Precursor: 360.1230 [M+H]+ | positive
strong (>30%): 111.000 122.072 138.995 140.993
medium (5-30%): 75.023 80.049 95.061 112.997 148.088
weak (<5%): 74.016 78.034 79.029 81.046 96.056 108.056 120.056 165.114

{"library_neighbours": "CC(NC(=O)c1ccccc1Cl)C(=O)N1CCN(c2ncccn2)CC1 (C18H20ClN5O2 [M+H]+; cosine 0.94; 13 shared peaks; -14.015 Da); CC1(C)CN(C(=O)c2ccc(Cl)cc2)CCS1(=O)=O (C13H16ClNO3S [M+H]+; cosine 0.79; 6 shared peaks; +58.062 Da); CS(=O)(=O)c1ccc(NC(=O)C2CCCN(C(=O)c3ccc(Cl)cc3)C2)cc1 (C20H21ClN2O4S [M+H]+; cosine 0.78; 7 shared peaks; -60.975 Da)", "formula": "C17H18ClN5O2", "fragments": "148.088 C8H10N3+, 138.995 C7H4ClO+, 122.072 C6H8N3+, 111.000 C6H4Cl+, 96.056 C4H6N3+, 95.061 C5H7N2+, 80.049 C5H6N+, 75.023 C6H3+", "smiles": "O=C(NCC(=O)N1CCN(c2ncccn2)CC1)c1ccccc1Cl", "instrument": "Bruker timsTOF Pro 2", "collision_energy": "60 eV", "ccs": "172.9"}
